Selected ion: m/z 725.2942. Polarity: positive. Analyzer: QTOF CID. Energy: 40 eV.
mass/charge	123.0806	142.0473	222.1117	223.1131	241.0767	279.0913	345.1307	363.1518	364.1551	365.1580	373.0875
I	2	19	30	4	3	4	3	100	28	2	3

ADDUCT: [2M+H]+
NEUTRAL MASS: 362.1442
FORMULA: C19H20F2N2O3
PRECURSOR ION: C38H41F4N4O6+
FRAGMENTS: 363.1518 C19H21F2N2O3+, 241.0767 C14H10FN2O+, 222.1117 C12H16NO3+
NAME: 1-(3,4-difluorophenyl)-N-[1-(oxan-4-yl)prop-2-yn-1-yl]-5-oxopyrrolidine-3-carboxamide
SMILES: C1(C(C#C)NC(=O)C2CC(=O)N(c3ccc(F)c(F)c3)C2)CCOCC1
